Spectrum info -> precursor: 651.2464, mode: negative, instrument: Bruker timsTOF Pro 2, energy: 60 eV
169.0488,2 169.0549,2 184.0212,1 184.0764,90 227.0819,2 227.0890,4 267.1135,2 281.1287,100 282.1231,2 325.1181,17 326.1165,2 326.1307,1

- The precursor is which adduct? [2M-H]-
- Give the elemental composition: C18H18N2O4
- Name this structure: 1-[5-(4-methoxyphenyl)pyridine-3-carbonyl]pyrrolidine-3-carboxylic acid
- Molecular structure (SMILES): n1cc(C(=O)N2CCC(C(=O)O)C2)cc(-c2ccc(OC)cc2)c1
